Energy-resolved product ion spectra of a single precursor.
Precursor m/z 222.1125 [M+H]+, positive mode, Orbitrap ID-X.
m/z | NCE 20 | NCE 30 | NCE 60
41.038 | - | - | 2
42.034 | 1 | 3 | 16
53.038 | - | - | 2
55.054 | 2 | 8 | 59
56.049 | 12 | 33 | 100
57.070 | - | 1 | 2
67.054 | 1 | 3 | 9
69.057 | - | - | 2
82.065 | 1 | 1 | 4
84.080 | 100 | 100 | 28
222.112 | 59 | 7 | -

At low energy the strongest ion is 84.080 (C5H10N+), but at high energy 56.049 (C3H6N+) outgrows it.
Key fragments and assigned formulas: 84.080 C5H10N+, 56.049 C3H6N+, 55.054 C4H7+, 42.034 C2H4N+. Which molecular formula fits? C12H15NO3. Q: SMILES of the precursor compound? O=C(O)c1ccc(OC2CCNCC2)cc1. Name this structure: 4-(4-piperidinyloxy)benzoic acid.
